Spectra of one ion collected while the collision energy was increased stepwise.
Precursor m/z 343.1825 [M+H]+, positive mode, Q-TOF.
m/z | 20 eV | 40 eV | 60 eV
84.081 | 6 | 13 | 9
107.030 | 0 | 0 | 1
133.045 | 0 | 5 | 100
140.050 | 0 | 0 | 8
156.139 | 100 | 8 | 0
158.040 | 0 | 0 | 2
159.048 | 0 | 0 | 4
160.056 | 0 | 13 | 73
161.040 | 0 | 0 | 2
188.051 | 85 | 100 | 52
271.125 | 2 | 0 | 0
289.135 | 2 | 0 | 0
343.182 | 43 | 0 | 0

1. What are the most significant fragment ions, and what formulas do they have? 188.051 C11H7FNO+, 160.056 C10H7FN+, 156.139 C9H18NO+, 84.081 C5H10N+
2. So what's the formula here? C20H23FN2O2
3. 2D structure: O=C(c1c[nH]cc1-c1ccc(F)cc1)N1CCC(OC2CCC2)CC1
